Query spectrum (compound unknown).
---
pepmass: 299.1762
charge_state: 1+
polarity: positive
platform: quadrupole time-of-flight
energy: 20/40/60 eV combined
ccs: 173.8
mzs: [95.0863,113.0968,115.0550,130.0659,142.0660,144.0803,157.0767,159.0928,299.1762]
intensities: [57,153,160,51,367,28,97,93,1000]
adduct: [M+H]+
formula: C18H22N2O2
smiles: CCC1(C(=O)NCc2cnc3ccccc3c2)CCOCC1
name: 4-ethyl-N-[(quinolin-3-yl)methyl]oxane-4-carboxamide
